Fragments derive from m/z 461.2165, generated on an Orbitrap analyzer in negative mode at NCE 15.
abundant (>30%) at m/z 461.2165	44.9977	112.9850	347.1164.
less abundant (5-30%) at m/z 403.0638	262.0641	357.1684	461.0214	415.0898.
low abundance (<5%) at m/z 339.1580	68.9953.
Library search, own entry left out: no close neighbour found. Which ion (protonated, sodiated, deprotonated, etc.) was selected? [M+HCOO]-. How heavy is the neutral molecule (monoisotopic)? 416.2199. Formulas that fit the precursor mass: C23H27F3N4 (-1.2 ppm), C18H30F2N6OS (+3.1 ppm), C24H32O6 (-3.8 ppm); 50 CHNOPSFCl formulas within 5 ppm. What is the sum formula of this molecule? C24H32O6. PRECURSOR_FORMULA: C25H33O8-. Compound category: Lipids and lipid-like molecules > Steroids and steroid derivatives > Hydroxysteroids. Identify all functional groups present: ketone, alcohol, steroid-type tetracycle. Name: Desonide. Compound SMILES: CC1(C)OC2CC3C4CCC5=CC(=O)C=CC5(C)C4C(O)CC3(C)C2(C(=O)CO)O1.
